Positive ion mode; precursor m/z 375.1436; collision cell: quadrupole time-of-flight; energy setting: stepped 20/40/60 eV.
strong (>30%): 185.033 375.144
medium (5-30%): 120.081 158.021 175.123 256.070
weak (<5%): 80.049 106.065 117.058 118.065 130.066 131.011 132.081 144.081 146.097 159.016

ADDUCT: [M+H]+
FORMULA: C19H17F3N4O
NAME: 4-(1-{[3-(3,4,5-trifluorophenyl)-1,2,4-oxadiazol-5-yl]methyl}piperidin-3-yl)pyridine
SMILES: Fc1cc(-c2noc(CN3CCCC(c4ccncc4)C3)n2)cc(F)c1F
